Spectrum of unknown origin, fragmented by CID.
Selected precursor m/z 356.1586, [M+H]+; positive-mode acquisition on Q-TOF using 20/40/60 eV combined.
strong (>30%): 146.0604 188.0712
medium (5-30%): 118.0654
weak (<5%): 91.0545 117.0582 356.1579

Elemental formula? C17H20F3N3O2. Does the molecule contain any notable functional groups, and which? amide, primary amine, benzene ring, piperidine, trifluoromethyl. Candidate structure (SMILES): CC(=O)N1CCc2cc(C(=O)N3CC(N)CCC3C(F)(F)F)ccc21. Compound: 1-{5-[5-amino-2-(trifluoromethyl)piperidine-1-carbonyl]-2,3-dihydro-1H-indol-1-yl}ethan-1-one.
